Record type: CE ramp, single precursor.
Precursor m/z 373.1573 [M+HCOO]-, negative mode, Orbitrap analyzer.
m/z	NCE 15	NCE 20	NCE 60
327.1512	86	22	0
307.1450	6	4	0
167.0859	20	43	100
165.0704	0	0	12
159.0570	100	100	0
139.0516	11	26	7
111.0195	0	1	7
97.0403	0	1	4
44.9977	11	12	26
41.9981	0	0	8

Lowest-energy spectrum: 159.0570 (C6H8FN2O2-) on top. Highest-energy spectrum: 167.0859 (C13H11-) on top.
fragments: 327.1512 C19H20FN2O2-; 167.0859 C13H11-; 165.0704 C13H9-; 159.0570 C6H8FN2O2-; 139.0516 C6H7N2O2-
formula: C19H21FN2O2
smiles: CC(NC(=O)C(c1ccccc1)c1ccccc1)C(=O)NCCF
